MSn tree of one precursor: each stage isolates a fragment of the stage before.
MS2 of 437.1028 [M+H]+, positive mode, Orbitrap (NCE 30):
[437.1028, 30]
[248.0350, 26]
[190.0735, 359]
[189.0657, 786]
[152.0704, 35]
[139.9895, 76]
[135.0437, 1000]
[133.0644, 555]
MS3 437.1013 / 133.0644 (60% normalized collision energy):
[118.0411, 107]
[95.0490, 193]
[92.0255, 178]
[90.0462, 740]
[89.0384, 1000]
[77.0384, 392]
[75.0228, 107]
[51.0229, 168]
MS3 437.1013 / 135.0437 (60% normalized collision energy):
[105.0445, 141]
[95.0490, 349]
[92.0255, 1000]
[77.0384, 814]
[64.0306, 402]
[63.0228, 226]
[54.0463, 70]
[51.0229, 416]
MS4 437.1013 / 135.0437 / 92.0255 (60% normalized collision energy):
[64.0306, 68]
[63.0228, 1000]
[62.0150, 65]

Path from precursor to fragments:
C22H18ClN4O4+, minus C14H11ClN4O2 gives C8H7O2+, minus C2H3O gives C6H4O+
- Formula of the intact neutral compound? C22H17ClN4O4
- Inferred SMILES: COc1ccc(-c2nnc(COc3ccc(NC(=O)c4cccnc4Cl)cc3)o2)cc1
- Compound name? 2-CHLORO-N-(4-{[5-(4-METHOXYPHENYL)-1,3,4-OXADIAZOL-2-YL]METHOXY}PHENYL)PYRIDINE-3-CARBOXAMIDE
